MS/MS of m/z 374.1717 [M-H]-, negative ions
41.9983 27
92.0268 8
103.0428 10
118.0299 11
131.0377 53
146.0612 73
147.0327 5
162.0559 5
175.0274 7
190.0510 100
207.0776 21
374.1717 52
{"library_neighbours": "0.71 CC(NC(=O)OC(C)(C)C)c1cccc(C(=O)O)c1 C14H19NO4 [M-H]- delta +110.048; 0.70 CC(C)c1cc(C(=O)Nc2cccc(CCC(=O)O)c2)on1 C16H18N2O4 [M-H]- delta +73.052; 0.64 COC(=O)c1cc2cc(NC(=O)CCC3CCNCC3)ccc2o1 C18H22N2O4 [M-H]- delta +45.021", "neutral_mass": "375.1794", "formula": "C19H25N3O5", "precursor_ion": "C19H24N3O5-", "fragments": "207.0776 C10H11N2O3-, 190.0510 C10H8NO3-, 146.0612 C9H8NO-, 131.0377 C8H5NO-, 118.0299 C7H4NO-, 103.0428 C7H5N-, 92.0268 C6H4O-, 41.9983 CNO-", "rdbe": "9", "smiles": "COc1cccc(C(=O)NCC(=O)NC2CCC(=O)NC2C2CCCO2)c1", "instrument": "Orbitrap ID-X, MSn scans merged into one pseudo-MS2", "collision_energy": "NCE 20/30/40/45/60 merged"}
